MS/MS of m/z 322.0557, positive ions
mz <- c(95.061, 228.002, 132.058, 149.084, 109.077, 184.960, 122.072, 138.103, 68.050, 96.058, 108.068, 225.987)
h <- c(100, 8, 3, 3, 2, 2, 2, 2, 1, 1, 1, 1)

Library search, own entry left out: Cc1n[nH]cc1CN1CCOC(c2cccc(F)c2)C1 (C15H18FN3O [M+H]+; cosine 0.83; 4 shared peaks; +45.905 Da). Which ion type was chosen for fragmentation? [M+H]+. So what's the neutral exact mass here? 321.0477. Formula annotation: C14H16BrN3O. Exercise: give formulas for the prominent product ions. 228.002 C9H11BrNO+, 95.061 C5H7N2+. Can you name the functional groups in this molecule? tertiary amine, benzene ring, pyrazole, aryl bromide. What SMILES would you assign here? Cc1c[nH]nc1CN1CCOc2ccc(Br)cc2C1. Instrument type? Bruker timsTOF Pro 2. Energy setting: 40 eV. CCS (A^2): 165.6.
